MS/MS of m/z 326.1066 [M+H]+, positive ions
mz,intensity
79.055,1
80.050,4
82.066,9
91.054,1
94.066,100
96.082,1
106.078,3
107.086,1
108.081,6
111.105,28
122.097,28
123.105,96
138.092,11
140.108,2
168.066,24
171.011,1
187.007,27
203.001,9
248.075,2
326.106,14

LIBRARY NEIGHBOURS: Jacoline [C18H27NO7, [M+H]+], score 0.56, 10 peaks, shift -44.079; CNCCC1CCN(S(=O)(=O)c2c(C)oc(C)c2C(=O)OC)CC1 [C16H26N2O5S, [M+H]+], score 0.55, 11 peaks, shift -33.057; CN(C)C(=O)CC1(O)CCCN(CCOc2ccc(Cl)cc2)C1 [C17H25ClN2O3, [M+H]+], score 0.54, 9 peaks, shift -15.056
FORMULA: C15H19NO5S
PRECURSOR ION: C15H20NO5S+
SMILES: COC(=O)c1cc(S(=O)(=O)NC2C3C4CCC(C4)C23)c(C)o1
INSTRUMENT: Bruker timsTOF Pro 2
COLLISION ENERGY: 20 eV
CCS: 174.8
